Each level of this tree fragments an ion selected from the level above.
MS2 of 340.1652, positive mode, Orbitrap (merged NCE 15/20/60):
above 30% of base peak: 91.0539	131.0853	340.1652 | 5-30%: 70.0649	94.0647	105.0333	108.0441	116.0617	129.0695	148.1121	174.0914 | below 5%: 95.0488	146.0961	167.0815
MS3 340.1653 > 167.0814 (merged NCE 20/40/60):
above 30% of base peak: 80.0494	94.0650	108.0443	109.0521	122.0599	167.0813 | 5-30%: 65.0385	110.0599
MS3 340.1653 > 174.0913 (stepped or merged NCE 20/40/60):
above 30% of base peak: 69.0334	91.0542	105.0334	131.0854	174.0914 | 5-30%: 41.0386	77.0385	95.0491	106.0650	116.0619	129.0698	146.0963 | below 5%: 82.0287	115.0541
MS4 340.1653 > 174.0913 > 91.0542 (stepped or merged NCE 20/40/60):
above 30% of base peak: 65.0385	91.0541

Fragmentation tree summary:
C19H22N3O3+ -(C11H11NO)-> C8H11N2O2+
C19H22N3O3+ -(C8H10N2O2)-> C11H12NO+ -(C4H5NO)-> C7H7+
How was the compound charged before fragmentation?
[M+H]+
From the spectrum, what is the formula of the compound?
C19H21N3O3
Suggested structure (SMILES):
NC(=O)COc1ccc(NC(=O)N2CCCC2c2ccccc2)cc1
